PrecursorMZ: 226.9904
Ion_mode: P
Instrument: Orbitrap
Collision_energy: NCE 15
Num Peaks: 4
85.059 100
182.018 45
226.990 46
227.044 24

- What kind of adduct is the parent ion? [M+Na]+
- Possible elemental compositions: C7H9O3PS (+0.9 ppm), C6H3ClF2N4 (-1.2 ppm), C3H10Cl2N4S (+4.2 ppm), C4H7F3N2S2 (+4.4 ppm), C4H10FO4PS (-4.7 ppm); 7 CHNOPSFCl formulas within 5 ppm
- Write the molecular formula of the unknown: C7H9O3PS
- Degree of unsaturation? 4
